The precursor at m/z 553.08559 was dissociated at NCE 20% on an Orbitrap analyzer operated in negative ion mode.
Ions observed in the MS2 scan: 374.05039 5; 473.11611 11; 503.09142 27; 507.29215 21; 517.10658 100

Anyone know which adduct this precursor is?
[M+Cl]-
Mass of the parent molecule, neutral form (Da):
518.1157
Candidate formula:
C27H20ClFN4O4
Identify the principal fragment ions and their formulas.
517.10658 C27H19ClFN4O4-; 503.09142 C26H17ClFN4O4-
Which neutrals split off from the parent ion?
ClH (hydrogen chloride) to 517.10658
Total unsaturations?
19
What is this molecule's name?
Alisertib
Suggested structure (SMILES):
c1cc2c(cc1Cl)C(c1c(F)cccc1OC)=NCc1cnc(Nc3ccc(C(=O)O)c(OC)c3)nc1-2
